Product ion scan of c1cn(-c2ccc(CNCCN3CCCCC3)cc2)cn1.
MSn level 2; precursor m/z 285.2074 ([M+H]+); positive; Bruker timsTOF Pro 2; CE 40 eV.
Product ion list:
# MAJOR, above 30% of base peak
112.112,157.077
# MODERATE, 5-30%
103.055,130.065
# MINOR, below 5%
86.096,158.074
Ion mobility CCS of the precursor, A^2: 169.9
